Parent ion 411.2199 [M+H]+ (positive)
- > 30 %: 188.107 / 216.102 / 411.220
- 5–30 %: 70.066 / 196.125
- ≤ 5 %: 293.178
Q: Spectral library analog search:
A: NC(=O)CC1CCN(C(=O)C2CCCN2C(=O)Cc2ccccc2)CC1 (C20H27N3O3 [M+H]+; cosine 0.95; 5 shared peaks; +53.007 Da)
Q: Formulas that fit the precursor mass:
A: C18H30F4N4S (-0.3 ppm), C23H27FN4O2 (+2.0 ppm), C23H35FOS2 (+3.1 ppm), C26H26N4O (+4.8 ppm); 83 CHNOPSFCl formulas within 10 ppm
Q: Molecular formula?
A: C23H27FN4O2
Q: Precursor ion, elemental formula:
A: C23H28FN4O2+
Q: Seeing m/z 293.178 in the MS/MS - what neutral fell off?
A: C8H6O
Q: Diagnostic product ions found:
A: 70.066 = pyrrolinium (proline/pyrrolidine immonium)
Q: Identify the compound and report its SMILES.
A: O=C(C1CCCN1C(=O)Cc1ccccc1)N1CCCN(c2ncccc2F)CC1
Q: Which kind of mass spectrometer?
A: Bruker timsTOF Pro 2
Q: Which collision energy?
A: 20 eV
Q: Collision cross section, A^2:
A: 187.7
